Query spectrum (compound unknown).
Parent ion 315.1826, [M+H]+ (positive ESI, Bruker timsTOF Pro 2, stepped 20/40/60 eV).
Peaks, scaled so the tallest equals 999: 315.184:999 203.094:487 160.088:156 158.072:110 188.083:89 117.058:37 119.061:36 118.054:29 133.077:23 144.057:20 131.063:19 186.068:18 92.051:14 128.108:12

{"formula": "C17H22N4O2", "smiles": "n1cc(-c2cncc(C(=O)NC3CCC(CO)CC3)c2)cn1C"}
